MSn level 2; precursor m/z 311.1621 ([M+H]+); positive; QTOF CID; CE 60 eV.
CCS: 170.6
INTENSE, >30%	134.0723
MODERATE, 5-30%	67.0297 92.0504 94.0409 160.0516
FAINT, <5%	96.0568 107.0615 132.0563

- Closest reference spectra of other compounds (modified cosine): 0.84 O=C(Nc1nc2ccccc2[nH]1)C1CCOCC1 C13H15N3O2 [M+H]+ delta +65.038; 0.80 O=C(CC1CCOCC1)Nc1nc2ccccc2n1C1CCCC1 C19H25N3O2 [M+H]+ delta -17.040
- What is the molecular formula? C16H18N6O
- Which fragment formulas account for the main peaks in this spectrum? 160.0516 C8H6N3O+; 134.0723 C7H8N3+; 94.0409 C4H4N3+
- Which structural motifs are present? amide, benzene ring, imidazole
- Candidate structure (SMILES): CC(C)(C)n1c(NC(=O)c2nccnc2N)nc2ccccc21
